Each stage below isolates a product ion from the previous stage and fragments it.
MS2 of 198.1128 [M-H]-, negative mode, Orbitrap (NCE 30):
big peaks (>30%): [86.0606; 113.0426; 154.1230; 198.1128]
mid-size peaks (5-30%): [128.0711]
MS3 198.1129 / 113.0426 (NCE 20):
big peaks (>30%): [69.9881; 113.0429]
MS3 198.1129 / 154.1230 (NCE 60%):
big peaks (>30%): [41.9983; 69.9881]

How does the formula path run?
C10H16NO3-, minus CO2 gives C9H16NO-
- Anyone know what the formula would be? C10H17NO3
- Structure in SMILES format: CC(C)C(=O)N1CCC(C(=O)O)CC1
